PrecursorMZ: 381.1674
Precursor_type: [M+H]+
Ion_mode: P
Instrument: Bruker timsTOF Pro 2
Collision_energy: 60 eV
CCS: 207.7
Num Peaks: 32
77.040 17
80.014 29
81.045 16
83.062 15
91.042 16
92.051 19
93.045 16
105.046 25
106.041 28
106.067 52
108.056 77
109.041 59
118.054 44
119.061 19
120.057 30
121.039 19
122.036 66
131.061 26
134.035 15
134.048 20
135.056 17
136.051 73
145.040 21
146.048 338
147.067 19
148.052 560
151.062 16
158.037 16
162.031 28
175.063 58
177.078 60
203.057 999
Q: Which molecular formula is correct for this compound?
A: C19H20N6O3
Q: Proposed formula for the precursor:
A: C19H21N6O3+
Q: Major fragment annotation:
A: 203.057 C9H7N4O2+; 122.036 C5H4N3O+; 108.056 C5H6N3+
Q: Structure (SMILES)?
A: CCC(=O)Nc1ccc(C)c(NC(=O)c2cnn(-c3ccc(=O)[nH]n3)c2C)c1
Q: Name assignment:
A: 5-methyl-N-(2-methyl-5-propanamidophenyl)-1-(6-oxo-1,6-dihydropyridazin-3-yl)-1H-pyrazole-4-carboxamide
